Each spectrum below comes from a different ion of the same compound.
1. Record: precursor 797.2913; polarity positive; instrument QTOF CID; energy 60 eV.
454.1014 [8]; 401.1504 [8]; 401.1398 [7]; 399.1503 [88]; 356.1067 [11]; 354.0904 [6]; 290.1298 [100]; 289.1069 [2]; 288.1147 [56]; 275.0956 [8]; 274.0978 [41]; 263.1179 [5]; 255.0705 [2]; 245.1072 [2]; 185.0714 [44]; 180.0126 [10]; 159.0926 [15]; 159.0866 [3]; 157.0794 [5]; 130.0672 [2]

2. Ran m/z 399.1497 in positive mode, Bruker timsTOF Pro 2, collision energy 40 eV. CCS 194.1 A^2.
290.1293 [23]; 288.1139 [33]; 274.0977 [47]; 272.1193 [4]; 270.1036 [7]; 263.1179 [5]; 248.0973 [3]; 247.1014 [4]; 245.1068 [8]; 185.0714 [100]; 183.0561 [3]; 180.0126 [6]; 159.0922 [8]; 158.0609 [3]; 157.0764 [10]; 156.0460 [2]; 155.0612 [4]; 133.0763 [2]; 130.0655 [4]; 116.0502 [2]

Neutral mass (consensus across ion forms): 398.1420 from 797.2913 as [2M+H]+; 398.1424 from 399.1497 as [M+H]+
Question: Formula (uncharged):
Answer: C20H22N4O3S
Question: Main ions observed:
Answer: from the [M+H]+ precursor, 290.1293 C18H16N3O+; 288.1139 C18H14N3O+; 274.0977 C17H12N3O+; 185.0714 C11H9N2O+; 157.0764 C10H9N2+
Question: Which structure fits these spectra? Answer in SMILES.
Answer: Cc1ccc(S(=O)(=O)N(C)C)cc1NC(=O)c1cnn(-c2ccccc2C)c1
